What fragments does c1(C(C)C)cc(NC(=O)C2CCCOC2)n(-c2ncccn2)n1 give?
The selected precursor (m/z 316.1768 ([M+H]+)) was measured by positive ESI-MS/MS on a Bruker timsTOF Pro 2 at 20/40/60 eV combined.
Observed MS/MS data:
over 30%: 316.1779 [C16H22N5O2+], 204.1252 [C10H14N5+]
5 to 30%: 162.0781 [C7H8N5+], 188.0943 [C9H10N5+], 145.0522 [C7H5N4+]
up to 5%: 220.1446 [C12H18N3O+], 190.1345 [C11H16N3+], 79.0293 [C4H3N2+], 96.0564
CCS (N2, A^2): 174.7
